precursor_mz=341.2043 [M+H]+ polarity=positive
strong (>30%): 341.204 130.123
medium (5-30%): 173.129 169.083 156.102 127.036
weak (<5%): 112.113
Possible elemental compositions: C18H26F2N2O2 (+2.3 ppm), C16H31F2O3P (-2.5 ppm), C11H29N6O4P (-5.2 ppm), C11H23F3N8O (+6.9 ppm), C24H24N2 (+9.0 ppm); 32 CHNOPSFCl formulas within 10 ppm
Give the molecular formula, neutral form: C18H26F2N2O2
Annotation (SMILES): CC(C)C(NC(=O)N1CCC(C)(CO)CC1)c1ccc(F)cc1F
MS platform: Bruker timsTOF Pro 2
Collision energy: 20 eV
Collision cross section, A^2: 181.3
